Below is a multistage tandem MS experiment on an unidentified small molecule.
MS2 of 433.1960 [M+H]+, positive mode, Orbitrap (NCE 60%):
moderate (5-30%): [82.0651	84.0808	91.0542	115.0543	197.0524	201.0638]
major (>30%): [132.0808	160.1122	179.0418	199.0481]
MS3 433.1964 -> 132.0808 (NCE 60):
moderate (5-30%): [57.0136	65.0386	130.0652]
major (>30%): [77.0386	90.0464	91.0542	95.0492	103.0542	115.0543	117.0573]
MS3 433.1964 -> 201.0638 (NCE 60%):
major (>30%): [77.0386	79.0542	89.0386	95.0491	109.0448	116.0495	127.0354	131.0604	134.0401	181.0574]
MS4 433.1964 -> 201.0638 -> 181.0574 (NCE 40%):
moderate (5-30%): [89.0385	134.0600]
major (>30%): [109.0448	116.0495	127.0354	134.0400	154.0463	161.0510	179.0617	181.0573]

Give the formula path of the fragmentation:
C21H24F3N6O+ -(C12H14F3N5O)-> C9H10N+
{"formula": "C21H23F3N6O", "smiles": "COc1ccc(-n2nnnc2C(F)(F)F)cc1CNC1CCCNC1c1ccccc1", "name": "Vofopitant"}
